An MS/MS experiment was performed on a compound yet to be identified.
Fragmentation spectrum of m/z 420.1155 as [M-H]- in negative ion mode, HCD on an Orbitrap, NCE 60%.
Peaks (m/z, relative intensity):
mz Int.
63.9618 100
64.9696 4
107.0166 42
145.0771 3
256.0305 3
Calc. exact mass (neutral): 421.1227. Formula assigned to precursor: C20H23ClN3O3S-. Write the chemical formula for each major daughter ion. 145.0771 C9H9N2-; 107.0166 C3H7O2S-; 64.9696 HO2S-; 63.9618 O2S-. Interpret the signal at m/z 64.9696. HO2S-. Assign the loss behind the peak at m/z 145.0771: C11H14ClNO3S. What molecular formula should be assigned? C20H24ClN3O3S. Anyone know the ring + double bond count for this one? 10. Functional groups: aniline nitrogen; sulfonamide; urea; benzene ring; aryl chloride. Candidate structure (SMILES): c1cc(CNC(=O)Nc2ccc3c(c2)CCCN3S(=O)(=O)CCC)ccc1Cl.
